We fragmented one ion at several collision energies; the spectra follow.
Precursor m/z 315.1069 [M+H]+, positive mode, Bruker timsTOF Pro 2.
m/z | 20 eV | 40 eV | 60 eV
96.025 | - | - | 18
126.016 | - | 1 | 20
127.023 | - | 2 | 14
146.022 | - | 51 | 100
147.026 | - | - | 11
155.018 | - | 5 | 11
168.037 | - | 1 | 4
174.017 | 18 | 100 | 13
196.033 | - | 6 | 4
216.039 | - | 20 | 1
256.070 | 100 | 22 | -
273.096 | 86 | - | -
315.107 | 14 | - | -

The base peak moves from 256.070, C11H9F3N3O+, at the lowest energy to 146.022, C6H3F3N+, at the highest.
Base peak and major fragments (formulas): 273.096 C11H12F3N4O+, 256.070 C11H9F3N3O+, 216.039 C8H5F3N3O+, 146.022 C6H3F3N+
Give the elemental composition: C13H13F3N4O2
Elucidated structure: CC(=O)NC(C)(C)c1noc(-c2ccc(C(F)(F)F)nc2)n1
